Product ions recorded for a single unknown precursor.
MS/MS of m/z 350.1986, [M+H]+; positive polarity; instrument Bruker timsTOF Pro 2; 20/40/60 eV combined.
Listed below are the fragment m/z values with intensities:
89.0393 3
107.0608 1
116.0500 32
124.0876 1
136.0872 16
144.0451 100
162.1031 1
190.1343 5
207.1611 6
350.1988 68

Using [M+H]+, the arithmetic 350.1986 - 1.0073 gives 349.1913 Da for M.
formula_candidates=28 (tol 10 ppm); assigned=C20H23N5O; error=+3.0 ppm; rdbe=12
Top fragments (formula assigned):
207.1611 C11H19N4+, loss of C9H5NO
190.1343 C11H16N3+, loss of C9H8N2O
144.0451 C9H6NO+, loss of C11H18N4
136.0872 C7H10N3+, loss of C13H14N2O
116.0500 C8H6N+, loss of C12H18N4O
Fragment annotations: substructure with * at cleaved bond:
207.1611 *NC1CCN(c2cc(C)nc(C)n2)CC1
190.1343 *C1CCN(c2cc(C)nc(C)n2)CC1
144.0451 *C(=O)c1ccc2[nH]ccc2c1
116.0500 *c1ccc2[nH]ccc2c1
Answer: C20H23N5O, n1c(C)cc(N2CCC(NC(=O)c3ccc4[nH]ccc4c3)CC2)nc1C
Heads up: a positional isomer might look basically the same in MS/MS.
